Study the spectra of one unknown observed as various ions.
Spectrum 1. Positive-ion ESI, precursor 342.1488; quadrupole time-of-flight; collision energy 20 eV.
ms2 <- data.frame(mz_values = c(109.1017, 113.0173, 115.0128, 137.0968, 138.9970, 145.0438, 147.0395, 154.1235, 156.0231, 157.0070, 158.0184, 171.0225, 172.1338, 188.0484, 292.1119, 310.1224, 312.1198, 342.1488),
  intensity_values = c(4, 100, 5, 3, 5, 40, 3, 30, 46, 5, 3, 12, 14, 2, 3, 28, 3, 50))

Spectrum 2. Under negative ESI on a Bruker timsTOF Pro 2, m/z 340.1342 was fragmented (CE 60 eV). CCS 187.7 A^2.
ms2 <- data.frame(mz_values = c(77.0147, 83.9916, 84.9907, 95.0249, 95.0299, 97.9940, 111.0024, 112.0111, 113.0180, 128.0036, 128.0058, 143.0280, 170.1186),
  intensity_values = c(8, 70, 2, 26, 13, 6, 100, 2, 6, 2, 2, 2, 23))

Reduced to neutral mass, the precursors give 341.1415 from 342.1488 as [M+H]+; 341.1415 from 340.1342 as [M-H]-.
- Which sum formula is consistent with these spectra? C15H23N3O4S
- Product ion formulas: from the [M+H]+ precursor, 310.1224 C14H20N3O3S+; 156.0231 C5H6N3OS+; 154.1235 C9H16NO+; 145.0438 C5H9N2OS+; 113.0173 C4H5N2S+
- Which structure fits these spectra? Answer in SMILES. COCc1csc(NC(=O)NC(C)C2CC(C(=O)O)C2(C)C)n1
